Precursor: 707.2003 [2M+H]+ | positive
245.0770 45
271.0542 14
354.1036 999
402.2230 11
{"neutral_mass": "353.0958", "formula": "C14H16FN5O3S", "instrument": "Bruker timsTOF Pro 2", "collision_energy": "20 eV", "ccs": "257.1"}
